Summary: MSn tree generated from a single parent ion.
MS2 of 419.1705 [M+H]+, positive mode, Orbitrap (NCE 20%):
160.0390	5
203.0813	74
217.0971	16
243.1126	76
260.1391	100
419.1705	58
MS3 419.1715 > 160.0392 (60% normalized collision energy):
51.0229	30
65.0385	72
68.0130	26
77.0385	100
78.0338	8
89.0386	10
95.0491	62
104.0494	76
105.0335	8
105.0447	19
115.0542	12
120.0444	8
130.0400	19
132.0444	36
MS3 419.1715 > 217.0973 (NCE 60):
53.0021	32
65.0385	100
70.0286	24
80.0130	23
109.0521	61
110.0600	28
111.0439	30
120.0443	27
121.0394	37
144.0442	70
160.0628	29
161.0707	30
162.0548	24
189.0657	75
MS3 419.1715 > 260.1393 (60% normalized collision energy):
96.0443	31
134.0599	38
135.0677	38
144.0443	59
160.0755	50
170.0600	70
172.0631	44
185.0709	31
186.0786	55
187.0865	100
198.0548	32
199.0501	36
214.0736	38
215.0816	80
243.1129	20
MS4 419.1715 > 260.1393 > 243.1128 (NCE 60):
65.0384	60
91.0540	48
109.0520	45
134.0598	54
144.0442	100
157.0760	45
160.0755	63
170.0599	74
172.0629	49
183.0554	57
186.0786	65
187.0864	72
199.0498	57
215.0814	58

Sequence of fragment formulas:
C23H23N4O4+ -(C14H17N3O2)-> C9H6NO2+
C23H23N4O4+ -(C11H10N2O2)-> C12H13N2O2+
C23H23N4O4+ -(C9H5NO2)-> C14H18N3O2+ -(H3N)-> C14H15N2O2+
Molecular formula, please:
C23H22N4O4
Give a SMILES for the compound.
CCOc1ccc(-c2ccc(=O)n(CCNC(=O)Cc3noc4ccccc34)n2)cc1
